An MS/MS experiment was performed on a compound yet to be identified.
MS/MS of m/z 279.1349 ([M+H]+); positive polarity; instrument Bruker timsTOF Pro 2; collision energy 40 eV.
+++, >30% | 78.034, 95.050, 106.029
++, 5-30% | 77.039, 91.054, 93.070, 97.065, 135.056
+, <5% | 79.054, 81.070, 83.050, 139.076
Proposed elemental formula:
C14H18N2O4
Identify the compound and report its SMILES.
O=C(NCC(C(=O)O)C1CCOCC1)c1ccccn1
Record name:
2-(oxan-4-yl)-3-[(pyridin-2-yl)formamido]propanoic acid
